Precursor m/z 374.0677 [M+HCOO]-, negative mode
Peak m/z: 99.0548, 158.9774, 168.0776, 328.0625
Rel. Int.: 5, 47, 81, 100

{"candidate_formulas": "C14H17Cl2N3O2 (-0.9 ppm), C9H17ClFN5O3S (-9.0 ppm), C7H11ClF3N9O (-9.8 ppm); 79 CHNOPSFCl formulas within 10 ppm", "formula": "C14H17Cl2N3O2", "fragments": "328.0625 C14H16Cl2N3O2-, 168.0776 C7H10N3O2-, 158.9774 C7H5Cl2-, 99.0548 C4H7N2O-", "smiles": "CC(Cc1ccc(Cl)cc1Cl)NC(=O)N1CCNC(=O)C1", "instrument": "Bruker timsTOF Pro 2", "collision_energy": "20 eV", "ccs": "181.5"}
